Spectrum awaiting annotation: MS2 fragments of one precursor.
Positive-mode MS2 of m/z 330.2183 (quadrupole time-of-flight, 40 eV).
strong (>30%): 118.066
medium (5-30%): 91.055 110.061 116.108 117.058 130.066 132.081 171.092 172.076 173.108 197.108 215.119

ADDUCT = [M+H]+
NEUTRAL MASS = 329.2103
PRECURSOR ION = C19H28N3O2+
FRAGMENTS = 118.066 C8H8N+; 116.108 C6H14NO+; 91.055 C7H7+
DIAGNOSTIC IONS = 91.055 = benzyl/tropylium
FORMULA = C19H27N3O2
RDBE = 8
GROUPS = alcohol, tertiary amine, aniline nitrogen, benzene ring, piperidine
SMILES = C1CN(Cc2ccccc2NCc2c(C)noc2C)CCC1CO
NAME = {1-[(2-{[(3,5-dimethyl-1,2-oxazol-4-yl)methyl]amino}phenyl)methyl]piperidin-4-yl}methanol
